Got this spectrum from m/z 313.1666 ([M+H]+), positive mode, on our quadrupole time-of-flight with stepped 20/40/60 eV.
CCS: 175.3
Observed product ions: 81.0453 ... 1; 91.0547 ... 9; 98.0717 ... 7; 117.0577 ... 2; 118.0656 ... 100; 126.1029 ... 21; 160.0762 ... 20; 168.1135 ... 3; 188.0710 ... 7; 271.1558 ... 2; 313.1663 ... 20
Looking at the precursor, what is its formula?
C17H21N4O2+
Which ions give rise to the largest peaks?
160.0762 C10H10NO+; 126.1029 C6H12N3+; 118.0656 C8H8N+; 98.0717 C4H8N3+; 91.0547 C7H7+
Neutral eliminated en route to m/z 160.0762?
C7H11N3O
Elemental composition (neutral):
C17H20N4O2
RDB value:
10
SMILES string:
CCn1ncc(C)c1NC(=O)C1Cc2ccccc2N1C(C)=O
